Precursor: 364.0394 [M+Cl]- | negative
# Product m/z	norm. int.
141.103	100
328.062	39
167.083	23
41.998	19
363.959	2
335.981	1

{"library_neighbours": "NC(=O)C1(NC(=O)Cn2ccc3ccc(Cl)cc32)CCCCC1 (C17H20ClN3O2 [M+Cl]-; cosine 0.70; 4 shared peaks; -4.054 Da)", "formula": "C14H17Cl2N3O2", "fragments": "328.062 C14H16Cl2N3O2-; 167.083 C8H11N2O2-; 141.103 C7H13N2O-; 41.998 CNO-", "smiles": "O=C(NNC(=O)C1CCCCC1)Nc1ccc(Cl)c(Cl)c1", "instrument": "Orbitrap ID-X, MSn scans merged into one pseudo-MS2", "collision_energy": "stepped or merged NCE 15/20/40/60"}
